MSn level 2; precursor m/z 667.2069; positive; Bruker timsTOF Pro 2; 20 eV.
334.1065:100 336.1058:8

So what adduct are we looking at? [2M+H]+
What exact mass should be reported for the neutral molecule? 333.0993
Deduce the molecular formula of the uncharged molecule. C15H16ClN5O2
